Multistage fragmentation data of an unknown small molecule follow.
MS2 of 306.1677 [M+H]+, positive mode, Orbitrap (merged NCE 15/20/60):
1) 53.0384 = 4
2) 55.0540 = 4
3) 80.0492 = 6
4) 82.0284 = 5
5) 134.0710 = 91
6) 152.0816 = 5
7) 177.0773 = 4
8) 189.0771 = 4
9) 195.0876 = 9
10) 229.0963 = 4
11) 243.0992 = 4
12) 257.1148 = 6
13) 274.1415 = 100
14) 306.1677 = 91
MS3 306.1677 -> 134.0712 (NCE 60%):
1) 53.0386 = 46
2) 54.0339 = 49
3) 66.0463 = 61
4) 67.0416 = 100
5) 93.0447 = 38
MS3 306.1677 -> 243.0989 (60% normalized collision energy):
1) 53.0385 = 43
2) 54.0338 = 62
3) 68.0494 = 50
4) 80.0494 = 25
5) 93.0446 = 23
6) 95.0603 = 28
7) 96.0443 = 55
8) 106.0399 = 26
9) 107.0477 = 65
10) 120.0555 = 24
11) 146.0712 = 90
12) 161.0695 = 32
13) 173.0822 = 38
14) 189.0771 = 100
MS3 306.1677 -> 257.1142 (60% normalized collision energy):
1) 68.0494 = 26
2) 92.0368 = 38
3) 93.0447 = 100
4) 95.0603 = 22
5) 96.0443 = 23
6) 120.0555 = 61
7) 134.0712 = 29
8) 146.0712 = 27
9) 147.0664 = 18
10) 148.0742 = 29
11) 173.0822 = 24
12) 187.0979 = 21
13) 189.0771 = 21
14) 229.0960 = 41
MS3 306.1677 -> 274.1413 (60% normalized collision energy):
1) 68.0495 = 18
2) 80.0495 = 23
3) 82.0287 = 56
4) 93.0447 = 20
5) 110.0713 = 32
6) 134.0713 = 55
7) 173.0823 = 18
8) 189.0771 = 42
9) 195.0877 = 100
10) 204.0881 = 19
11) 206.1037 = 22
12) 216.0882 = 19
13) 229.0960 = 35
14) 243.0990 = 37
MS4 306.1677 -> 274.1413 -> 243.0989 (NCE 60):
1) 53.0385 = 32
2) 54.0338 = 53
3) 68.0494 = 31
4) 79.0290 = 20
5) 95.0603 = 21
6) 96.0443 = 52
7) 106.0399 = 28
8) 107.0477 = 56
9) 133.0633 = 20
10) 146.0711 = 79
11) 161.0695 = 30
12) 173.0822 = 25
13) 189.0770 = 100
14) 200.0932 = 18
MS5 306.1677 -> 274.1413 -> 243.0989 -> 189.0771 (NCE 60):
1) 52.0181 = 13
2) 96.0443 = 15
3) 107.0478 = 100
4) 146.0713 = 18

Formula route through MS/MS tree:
C13H20N7O2+ -(C6H12N4O2)-> C7H8N3+
C13H20N7O2+ -(C2H9NO)-> C11H11N6O+
C13H20N7O2+ -(CH7NO)-> C12H13N6O+
C13H20N7O2+ -(CH4O)-> C12H16N7O+ -(CH5N)-> C11H11N6O+ -(C2H2N2)-> C9H9N4O+
Molecular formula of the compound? C13H19N7O2. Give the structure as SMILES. COCc1nc2n(n1)CC(NC(=O)Nc1cnn(C)c1)CC2.
